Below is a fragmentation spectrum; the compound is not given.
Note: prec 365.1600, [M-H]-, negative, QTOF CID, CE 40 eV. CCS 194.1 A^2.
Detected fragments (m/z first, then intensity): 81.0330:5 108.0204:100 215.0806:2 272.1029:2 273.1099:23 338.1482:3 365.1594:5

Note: [M-H]- assumed; M = 365.1600 + 1.0073 = 366.1673 Da.
Formula: C18H21F3N4O, +1.4 ppm, RDBE 9 (one of 68 candidates at 10 ppm).
Fragments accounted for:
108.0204 C4H2N3O-, loss of C14H18F3N
81.0330 C5H5O-, loss of C13H15F3N4
Substructure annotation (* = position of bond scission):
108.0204 *C(=O)Nc1cnn(*)c1
Result: N-{1-[(pyridin-4-yl)methyl]-1H-pyrazol-4-yl}-2-[4-(trifluoromethyl)cyclohexyl]acetamide | C18H21F3N4O | O=C(CC1CCC(C(F)(F)F)CC1)Nc1cnn(Cc2ccncc2)c1
